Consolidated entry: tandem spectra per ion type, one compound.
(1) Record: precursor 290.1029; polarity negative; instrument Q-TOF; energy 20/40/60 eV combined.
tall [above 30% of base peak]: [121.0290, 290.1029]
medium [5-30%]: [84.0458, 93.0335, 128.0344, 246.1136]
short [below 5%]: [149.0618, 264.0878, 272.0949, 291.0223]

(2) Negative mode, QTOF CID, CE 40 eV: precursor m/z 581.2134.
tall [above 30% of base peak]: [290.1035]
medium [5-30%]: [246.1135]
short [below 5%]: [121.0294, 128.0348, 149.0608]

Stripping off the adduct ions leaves 291.1102 from 290.1029 as [M-H]-, 291.1103 from 581.2134 as [2M-H]-.
Formula: C15H17NO5
Fragments: from the [2M-H]- precursor, 290.1035 C15H16NO5-, 246.1135 C14H16NO3-
Smiles: O=C(O)C1CC1C(=O)NCCc1ccc2c(c1)OCCO2
